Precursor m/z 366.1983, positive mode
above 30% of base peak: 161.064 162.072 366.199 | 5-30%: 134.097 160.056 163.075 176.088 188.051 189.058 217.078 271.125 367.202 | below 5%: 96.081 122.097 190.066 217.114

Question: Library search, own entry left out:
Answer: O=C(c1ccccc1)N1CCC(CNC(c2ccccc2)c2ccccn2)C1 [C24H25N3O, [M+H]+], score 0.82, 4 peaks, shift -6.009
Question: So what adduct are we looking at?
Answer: [M+H]+
Question: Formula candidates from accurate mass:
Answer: C9H23F4N9O2 (-0.2 ppm), C14H26ClF2N7 (+1.1 ppm), C16H32ClN3O2S (+1.8 ppm), C22H24FN3O (+1.9 ppm), C12H28ClN9S (+9.1 ppm); 42 CHNOPSFCl formulas within 10 ppm
Question: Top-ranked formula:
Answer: C22H24FN3O
Question: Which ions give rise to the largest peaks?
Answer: 271.125 C16H16FN2O+, 188.051 C11H7FNO+, 162.072 C10H9FN+, 161.064 C10H8FN+, 160.056 C10H7FN+
Question: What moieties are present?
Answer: amide; benzene ring; pyridine; piperidine; aryl fluoride
Question: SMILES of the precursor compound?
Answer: c1c(F)ccc2c(C(=O)N3CCC(n4c(C)ccc4C)CC3)cc(C)nc12
Question: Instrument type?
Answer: Bruker timsTOF Pro 2
Question: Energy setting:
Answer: 40 eV
Question: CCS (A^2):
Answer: 195.9
